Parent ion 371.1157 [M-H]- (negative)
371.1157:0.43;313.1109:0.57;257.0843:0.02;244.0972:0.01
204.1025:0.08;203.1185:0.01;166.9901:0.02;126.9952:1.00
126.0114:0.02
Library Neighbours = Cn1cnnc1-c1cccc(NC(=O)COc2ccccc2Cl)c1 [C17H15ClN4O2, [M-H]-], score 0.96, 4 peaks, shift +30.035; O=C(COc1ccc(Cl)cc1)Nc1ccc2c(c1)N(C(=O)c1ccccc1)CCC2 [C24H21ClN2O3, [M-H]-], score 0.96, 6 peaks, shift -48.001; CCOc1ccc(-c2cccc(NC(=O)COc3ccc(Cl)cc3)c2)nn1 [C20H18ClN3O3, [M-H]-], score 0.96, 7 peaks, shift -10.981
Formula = C20H21ClN2O3
Smiles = C1CCCC(=O)N1c1cc(NC(=O)COc2ccc(Cl)cc2)ccc1C
Instrument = Orbitrap ID-X
Collision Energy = merged NCE 20/30/60
